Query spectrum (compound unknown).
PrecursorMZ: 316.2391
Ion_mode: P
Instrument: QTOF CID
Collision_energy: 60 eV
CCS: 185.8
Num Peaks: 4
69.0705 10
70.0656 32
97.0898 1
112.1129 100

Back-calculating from [M+H]+, 316.2391 - 1.0073 yields a neutral mass of 315.2318 Da.
Accurate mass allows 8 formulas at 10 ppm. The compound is C19H29N3O (+2.4 ppm, 7 rings plus double bonds).
Fragment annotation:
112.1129 C7H14N+, loss of C12H16N2O
70.0656 C4H8N+, loss of C15H22N2O
69.0705 C5H9+, loss of C14H21N3O
This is 2-(4-methylpiperidin-1-yl)-1-{4-[(pyridin-3-yl)methyl]piperidin-1-yl}ethan-1-one (C19H29N3O): c1ccncc1CC1CCN(C(=O)CN2CCC(C)CC2)CC1
